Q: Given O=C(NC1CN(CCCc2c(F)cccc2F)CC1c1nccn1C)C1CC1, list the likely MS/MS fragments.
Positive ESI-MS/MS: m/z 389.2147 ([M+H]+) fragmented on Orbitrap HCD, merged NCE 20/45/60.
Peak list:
mz_array: [44.0494,83.0601,109.0758,121.0759,124.0868,127.0351,135.0915,150.1026,206.1291,218.1294,222.1094,389.2147]
intensity_array: [0.06,0.05,0.06,1.00,0.03,0.04,0.05,0.02,0.08,0.03,0.03,0.75]
